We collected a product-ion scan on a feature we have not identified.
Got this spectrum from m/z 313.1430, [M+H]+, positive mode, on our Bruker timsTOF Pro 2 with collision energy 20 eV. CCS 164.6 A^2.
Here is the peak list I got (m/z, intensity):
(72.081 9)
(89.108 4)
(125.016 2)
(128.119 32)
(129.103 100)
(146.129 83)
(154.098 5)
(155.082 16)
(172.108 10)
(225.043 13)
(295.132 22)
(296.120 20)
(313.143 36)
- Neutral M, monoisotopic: 312.1353
- Formula, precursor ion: C14H22ClN4O2+
- Formula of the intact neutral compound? C14H21ClN4O2
- Any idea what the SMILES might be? C(NC(=O)NCC(=O)NCC(C)(C)N)c1ccc(Cl)cc1
- What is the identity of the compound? N-(2-amino-2-methylpropyl)-2-({[(4-chlorophenyl)methyl]carbamoyl}amino)acetamide
